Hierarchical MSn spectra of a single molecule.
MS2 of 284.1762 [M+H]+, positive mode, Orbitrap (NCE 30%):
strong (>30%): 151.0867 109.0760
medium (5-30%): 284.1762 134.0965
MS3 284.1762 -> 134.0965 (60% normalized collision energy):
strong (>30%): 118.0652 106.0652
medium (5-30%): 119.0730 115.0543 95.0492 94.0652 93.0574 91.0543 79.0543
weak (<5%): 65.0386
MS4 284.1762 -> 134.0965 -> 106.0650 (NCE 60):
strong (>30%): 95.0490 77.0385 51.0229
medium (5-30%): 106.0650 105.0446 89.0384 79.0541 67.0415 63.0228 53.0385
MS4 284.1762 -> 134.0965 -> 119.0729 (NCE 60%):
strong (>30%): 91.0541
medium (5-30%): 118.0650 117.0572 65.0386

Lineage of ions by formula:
C17H22N3O+ -(C8H10N2O)-> C9H12N+ -(C2H4)-> C7H8N+
C17H22N3O+ -(C8H10N2O)-> C9H12N+ -(CH3)-> C8H9N+
Formula: C17H21N3O
Smiles: Cc1n[nH]c(C)c1CCC(=O)N1CC(C)c2ccccc21
